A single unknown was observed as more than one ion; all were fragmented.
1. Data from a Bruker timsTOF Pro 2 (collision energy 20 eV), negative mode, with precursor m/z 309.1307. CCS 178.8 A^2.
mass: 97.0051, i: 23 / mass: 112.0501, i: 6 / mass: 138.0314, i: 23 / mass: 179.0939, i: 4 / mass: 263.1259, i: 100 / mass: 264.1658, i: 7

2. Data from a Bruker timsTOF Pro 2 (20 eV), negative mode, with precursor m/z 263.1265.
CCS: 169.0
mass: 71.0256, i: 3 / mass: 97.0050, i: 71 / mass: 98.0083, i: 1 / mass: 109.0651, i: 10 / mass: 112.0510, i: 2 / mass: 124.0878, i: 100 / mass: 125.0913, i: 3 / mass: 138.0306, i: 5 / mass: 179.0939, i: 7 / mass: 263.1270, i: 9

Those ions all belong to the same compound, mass 264.1325 from 309.1307 as [M+HCOO]-, 264.1338 from 263.1265 as [M-H]-.
{"formula": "C11H16N6O2", "fragments": "from the [M+HCOO]- precursor, 263.1259 C11H15N6O2-, 179.0939 C8H11N4O-, 138.0314 C5H4N3O2-, 112.0501 C4H6N3O-", "smiles": "CCc1cc(NC(=O)NCc2nc(C)no2)n(C)n1"}
